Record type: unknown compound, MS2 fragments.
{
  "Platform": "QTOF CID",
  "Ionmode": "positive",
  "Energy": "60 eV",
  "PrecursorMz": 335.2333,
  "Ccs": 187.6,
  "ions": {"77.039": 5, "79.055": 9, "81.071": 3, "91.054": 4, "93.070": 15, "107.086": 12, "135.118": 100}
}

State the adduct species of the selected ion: [M+H]+
What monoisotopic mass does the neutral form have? 334.2256
Looking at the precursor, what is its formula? C19H31N2O3+
What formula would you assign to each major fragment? 135.118 C10H15+; 107.086 C8H11+; 93.070 C7H9+
Candidate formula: C19H30N2O3
What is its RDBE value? 6
Molecular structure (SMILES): CCC(C(=O)O)N1CCN(C(=O)C23CC4CC(CC(C4)C2)C3)CC1
